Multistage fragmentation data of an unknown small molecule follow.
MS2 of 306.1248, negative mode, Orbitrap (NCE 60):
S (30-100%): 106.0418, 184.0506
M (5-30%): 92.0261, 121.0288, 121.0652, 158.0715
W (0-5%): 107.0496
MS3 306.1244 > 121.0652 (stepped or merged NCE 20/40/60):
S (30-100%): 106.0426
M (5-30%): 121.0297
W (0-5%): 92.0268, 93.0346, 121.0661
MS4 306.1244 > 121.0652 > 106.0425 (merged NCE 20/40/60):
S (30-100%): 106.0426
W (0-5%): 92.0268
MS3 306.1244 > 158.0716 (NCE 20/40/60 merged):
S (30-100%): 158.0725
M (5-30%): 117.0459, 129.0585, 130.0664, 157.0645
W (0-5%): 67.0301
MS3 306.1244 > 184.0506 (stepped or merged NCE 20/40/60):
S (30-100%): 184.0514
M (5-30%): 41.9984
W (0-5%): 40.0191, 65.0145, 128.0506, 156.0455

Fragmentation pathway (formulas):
C18H16N3O2- -(C10H7N3O)-> C8H9O- -(CH3)-> C7H6O-
C18H16N3O2- -(C9H8O2)-> C9H8N3-
C18H16N3O2- -(C8H10O)-> C10H6N3O-
ADDUCT: [M-H]-
FORMULA: C18H17N3O2
SMILES: COc1cccc(CC(=O)Nc2ccc(-c3ccn[nH]3)cc2)c1
